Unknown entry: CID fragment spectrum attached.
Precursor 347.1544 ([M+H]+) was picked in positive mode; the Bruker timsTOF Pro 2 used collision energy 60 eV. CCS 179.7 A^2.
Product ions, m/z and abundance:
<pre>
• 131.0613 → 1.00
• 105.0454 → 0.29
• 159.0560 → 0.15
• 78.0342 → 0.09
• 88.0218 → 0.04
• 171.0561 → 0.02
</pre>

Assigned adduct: [M+H]+. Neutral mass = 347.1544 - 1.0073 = 346.1471 Da.
Candidates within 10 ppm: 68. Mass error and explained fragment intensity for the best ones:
C10H22N10S2 +0.3 ppm, 100%
C14H23FN4O3S -1.1 ppm, 100%
C17H22N4O2S +2.2 ppm, 100%
C22H19FN2O -2.9 ppm, 97%
C12H23ClN8S +4.7 ppm, 100%
While C17H22N4O2S and C10H22N10S2 explain an equal share of the peaks, the assignment goes to C17H22N4O2S (+2.2 ppm, RDBE 9).
Given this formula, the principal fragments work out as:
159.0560 C9H7N2O+, loss of C8H16N2OS
131.0613 C8H7N2+, loss of C9H16N2O2S
88.0218 C3H6NS+, loss of C14H17N3O2
78.0342 C5H4N+, loss of C12H19N3O2S
Fragment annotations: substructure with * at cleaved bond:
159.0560 *C(=O)Cc1cn2ccccc2n1
131.0613 *Cc1cn2ccccc2n1
88.0218 *C1CSCN1*
Result: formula C17H22N4O2S, SMILES C(C)(C)N(C)C(=O)C1CSCN1C(=O)Cc1cn2ccccc2n1
